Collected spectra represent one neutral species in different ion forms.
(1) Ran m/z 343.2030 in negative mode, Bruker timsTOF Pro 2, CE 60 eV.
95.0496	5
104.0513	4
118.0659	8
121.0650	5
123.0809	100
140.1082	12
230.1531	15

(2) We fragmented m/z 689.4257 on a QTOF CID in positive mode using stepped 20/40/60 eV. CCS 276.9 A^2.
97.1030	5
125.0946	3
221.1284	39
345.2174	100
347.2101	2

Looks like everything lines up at 344.2103 from 343.2030 as [M-H]-, 344.2092 from 689.4257 as [2M+H]+ neutral.
{"formula": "C20H28N2O3", "fragments": "from the [M-H]- precursor, 140.1082 C8H14NO-; 123.0809 C8H11O-; 121.0650 C8H9O-; 118.0659 C8H8N-; 95.0496 C6H7O-", "smiles": "O=C(O)c1ccc(CN2CCN(C(=O)CC3CCCCC3)CC2)cc1", "name": "4-{[4-(2-cyclohexylacetyl)piperazin-1-yl]methyl}benzoic acid"}
